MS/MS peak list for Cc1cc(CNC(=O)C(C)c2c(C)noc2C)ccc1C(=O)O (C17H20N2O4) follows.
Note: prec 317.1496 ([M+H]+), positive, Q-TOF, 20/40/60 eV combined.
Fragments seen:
# large, 30-100%
299.140 [C17H19N2O3+]
# medium, 5-30%
121.066 [C8H9O+]; 124.077 [C7H10NO+]; 149.061 [C9H9O2+]; 82.065 [C5H8N+]; 77.039 [C6H5+]
# small, 0-5%
317.150 [C17H21N2O4+]; 103.055 [C8H7+]; 91.054 [C7H7+]; 172.112; 146.061 [C9H8NO+]; 119.074 [C8H9N+]; 158.099 [C11H12N+]; 184.113; 119.049 [C8H7O+]
CCS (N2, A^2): 162.0
